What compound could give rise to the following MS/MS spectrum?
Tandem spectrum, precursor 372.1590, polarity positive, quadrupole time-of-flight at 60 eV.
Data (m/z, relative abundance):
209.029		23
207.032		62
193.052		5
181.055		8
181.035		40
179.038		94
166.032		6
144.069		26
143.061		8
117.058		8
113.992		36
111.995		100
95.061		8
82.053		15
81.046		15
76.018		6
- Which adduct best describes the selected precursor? [M+H]+
- What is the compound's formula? C19H22ClN5O
- Molecular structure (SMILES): C1CC(Cc2ncc[nH]2)CCN1C(=O)c1c(CC)nc2ccc(Cl)cn12
